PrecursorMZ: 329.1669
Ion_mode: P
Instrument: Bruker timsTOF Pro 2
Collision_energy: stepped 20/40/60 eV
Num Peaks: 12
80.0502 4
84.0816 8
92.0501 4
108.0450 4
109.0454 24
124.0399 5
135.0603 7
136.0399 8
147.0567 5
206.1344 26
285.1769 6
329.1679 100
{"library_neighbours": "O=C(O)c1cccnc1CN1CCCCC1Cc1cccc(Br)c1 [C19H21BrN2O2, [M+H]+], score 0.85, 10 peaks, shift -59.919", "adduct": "[M+H]+", "formula": "C19H21FN2O2", "precursor_ion": "C19H22FN2O2+", "fragments": "206.1344 C13H17FN+, 136.0399 C7H6NO2+, 135.0603 C9H8F+, 109.0454 C7H6F+, 84.0816 C5H10N+", "smiles": "O=C(O)c1cccnc1CN1CCCCC1Cc1ccccc1F"}
